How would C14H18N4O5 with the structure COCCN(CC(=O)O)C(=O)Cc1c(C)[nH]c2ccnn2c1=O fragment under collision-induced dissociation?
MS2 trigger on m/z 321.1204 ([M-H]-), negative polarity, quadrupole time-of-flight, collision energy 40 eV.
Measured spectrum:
**INTENSE [>30%]** 132.0650 [C5H10NO3-],160.0506 [C8H6N3O-]
**MODERATE [5-30%]** 90.0343,132.0571 [C7H6N3-],188.0453 [C9H6N3O2-]
